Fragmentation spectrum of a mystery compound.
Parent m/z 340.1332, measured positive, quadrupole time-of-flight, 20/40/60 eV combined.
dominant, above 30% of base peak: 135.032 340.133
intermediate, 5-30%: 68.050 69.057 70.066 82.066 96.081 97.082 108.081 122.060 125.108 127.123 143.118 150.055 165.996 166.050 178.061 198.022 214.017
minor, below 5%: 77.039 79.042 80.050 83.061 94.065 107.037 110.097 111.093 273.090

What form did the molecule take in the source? [M+H]+
Assigned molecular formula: C15H21N3O4S
What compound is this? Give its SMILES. COC(=O)Nc1ccc(S(=O)(=O)N(C2CC2)C2CCNC2)cc1
